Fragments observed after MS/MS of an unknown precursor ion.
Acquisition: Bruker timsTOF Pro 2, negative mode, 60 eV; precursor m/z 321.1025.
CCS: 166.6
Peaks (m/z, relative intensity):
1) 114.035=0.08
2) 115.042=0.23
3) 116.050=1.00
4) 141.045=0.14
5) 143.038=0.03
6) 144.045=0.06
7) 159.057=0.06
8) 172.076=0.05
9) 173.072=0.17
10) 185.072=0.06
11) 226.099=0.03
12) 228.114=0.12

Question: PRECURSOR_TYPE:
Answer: [M-H]-
Question: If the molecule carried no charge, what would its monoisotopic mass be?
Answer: 322.1100
Question: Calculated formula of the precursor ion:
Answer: C14H17N4O3S-
Question: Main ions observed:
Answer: 228.114 C13H14N3O-, 173.072 C10H9N2O-, 159.057 C9H7N2O-, 116.050 C8H6N-, 114.035 C8H4N-
Question: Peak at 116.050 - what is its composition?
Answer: C8H6N-
Question: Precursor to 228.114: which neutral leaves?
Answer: CH3NO2S
Question: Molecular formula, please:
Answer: C14H18N4O3S
Question: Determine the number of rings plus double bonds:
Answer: 8
Question: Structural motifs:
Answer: amide; sulfonamide; benzene ring; indole; piperazine
Question: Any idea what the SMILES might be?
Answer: CNS(=O)(=O)N1CCN(C(=O)c2cccc3cc[nH]c23)CC1
Question: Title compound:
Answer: 4-(1H-indole-7-carbonyl)-N-methylpiperazine-1-sulfonamide
